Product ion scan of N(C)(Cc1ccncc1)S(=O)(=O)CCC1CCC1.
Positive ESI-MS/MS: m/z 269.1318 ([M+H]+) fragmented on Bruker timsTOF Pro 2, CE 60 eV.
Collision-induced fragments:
{80.050, 100%}|{107.061, 57%}|{79.042, 25%}|{121.077, 20%}|{94.066, 17%}|{93.058, 13%}|{78.035, 6%}|{104.050, 3%}|{92.050, 2%}|{119.061, 2%}
Collision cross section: 171.6
